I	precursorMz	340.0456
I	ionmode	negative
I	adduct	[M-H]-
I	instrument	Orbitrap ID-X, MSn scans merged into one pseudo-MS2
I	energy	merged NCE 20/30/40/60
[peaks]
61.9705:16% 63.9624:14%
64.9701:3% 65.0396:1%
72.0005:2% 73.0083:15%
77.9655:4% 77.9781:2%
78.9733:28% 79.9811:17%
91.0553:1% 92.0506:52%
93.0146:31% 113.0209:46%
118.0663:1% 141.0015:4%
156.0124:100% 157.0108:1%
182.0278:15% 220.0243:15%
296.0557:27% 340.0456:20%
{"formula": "C15H13F2NO4S", "groups": "carboxylic acid, sulfonamide, benzene ring, aryl fluoride", "smiles": "CC(NS(=O)(=O)c1cccc(C(=O)O)c1)c1cc(F)ccc1F"}
